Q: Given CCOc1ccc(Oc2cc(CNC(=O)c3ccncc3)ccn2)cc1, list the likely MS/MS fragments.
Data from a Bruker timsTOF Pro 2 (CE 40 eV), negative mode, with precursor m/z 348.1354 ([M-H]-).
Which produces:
abundant: 137.0620 [C8H9O2-]; 108.0221; 214.0881 [C13H12NO2-] | less abundant: 78.0361 [C5H4N-]; 226.0636 [C12H8N3O2-]; 319.0954 [C18H13N3O3-]; 240.0528 | low abundance: 186.0553 [C11H8NO2-]; 213.0660 [C12H9N2O2-]; 147.0194 [C7H3N2O2-]; 269.0920 [C15H13N2O3-]; 185.0484 [C11H7NO2-]
CCS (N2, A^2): 190.7
